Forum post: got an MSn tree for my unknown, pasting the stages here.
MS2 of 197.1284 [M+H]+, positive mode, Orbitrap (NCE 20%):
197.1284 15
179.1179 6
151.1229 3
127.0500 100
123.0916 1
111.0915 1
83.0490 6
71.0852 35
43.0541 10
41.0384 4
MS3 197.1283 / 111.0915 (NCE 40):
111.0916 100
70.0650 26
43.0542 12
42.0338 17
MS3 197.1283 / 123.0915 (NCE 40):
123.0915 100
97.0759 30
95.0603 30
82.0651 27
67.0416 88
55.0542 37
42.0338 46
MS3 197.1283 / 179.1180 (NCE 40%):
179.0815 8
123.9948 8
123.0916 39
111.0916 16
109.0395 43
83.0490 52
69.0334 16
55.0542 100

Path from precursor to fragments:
C10H17N2O2+, minus C4H6O2 gives C6H11N2+
C10H17N2O2+, minus C3H6O2 gives C7H11N2+
C10H17N2O2+, minus H2O gives C10H15N2O+
1. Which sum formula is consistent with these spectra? C10H16N2O2
2. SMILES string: Cc1c(C(=O)O)cnn1C(C)C(C)C
